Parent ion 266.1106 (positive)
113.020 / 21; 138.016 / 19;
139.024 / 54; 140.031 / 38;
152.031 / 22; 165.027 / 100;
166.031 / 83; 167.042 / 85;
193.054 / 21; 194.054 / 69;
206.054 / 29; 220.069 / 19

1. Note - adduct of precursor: [M+H]+
2. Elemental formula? C13H13F2N3O
3. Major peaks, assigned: 220.069 C11H8F2N3+; 206.054 C10H6F2N3+; 194.054 C9H6F2N3+; 167.042 C8H5F2N2+; 165.027 C8H3F2N2+
4. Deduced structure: OC1CCCN(c2ncnc3cc(F)c(F)cc23)C1
5. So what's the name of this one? 1-(6,7-difluoroquinazolin-4-yl)piperidin-3-ol
6. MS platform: Bruker timsTOF Pro 2
7. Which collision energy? 60 eV
8. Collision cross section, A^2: 154.1
